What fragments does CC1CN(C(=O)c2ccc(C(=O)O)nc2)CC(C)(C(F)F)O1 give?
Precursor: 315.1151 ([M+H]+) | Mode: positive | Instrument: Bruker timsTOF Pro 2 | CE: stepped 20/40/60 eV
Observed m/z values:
74.0039	308
84.0445	77
114.0353	82
134.0420	204
192.0837	999
269.1101	657
297.1053	509
315.1154	728
